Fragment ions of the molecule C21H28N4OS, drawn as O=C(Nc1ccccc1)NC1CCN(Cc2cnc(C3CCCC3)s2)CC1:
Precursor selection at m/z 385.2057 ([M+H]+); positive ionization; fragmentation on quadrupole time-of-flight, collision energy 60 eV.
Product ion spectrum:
>30%:
98.0068 [C4H4NS+]
5-30%:
124.0226 [C6H6NS+],99.0142 [C4H5NS+],166.0691 [C9H12NS+],132.0817,79.0555 [C6H7+],100.0225 [C4H6NS+],133.0892
